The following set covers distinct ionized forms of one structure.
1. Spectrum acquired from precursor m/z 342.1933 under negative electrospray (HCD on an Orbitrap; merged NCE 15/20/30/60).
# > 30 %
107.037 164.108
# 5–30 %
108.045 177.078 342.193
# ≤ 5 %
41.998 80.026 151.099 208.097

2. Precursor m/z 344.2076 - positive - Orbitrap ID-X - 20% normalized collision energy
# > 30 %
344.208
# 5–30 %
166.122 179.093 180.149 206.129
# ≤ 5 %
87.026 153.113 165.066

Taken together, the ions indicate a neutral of 343.2006 from 342.1933 as [M-H]-; 343.2003 from 344.2076 as [M+H]+.
{"formula": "C18H25N5O2", "fragments": "from the [M+H]+ precursor, 179.093 C8H11N4O+; 166.122 C10H16NO+; 165.066 C8H9N2O2+; 153.113 C7H13N4+", "smiles": "Cc1nc2n(n1)CC(NC(=O)Nc1cccc(OCC(C)C)c1)CC2"}
